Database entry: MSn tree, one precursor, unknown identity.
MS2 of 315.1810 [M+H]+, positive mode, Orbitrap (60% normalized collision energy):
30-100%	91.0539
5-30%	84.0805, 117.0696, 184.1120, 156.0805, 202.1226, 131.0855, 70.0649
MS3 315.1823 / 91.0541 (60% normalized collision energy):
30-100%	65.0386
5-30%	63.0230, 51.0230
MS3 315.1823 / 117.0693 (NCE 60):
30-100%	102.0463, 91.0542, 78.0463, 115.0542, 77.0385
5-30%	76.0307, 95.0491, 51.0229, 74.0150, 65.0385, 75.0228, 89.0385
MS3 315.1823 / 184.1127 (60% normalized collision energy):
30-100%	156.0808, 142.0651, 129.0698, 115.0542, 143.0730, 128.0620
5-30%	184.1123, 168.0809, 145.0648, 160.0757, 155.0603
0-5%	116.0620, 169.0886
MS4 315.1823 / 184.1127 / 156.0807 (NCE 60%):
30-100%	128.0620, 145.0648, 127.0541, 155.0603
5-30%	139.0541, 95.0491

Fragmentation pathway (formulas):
C17H23N4O2+, minus C10H16N4O2 gives C7H7+
C17H23N4O2+, minus C8H14N4O2 gives C9H9+
C17H23N4O2+, minus C4H9N3O2 gives C13H14N+, minus C2H4 gives C11H10N+
Q: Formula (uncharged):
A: C17H22N4O2
Q: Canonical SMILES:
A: Cc1noc(CNC(=O)N2CCCCC2Cc2ccccc2)n1
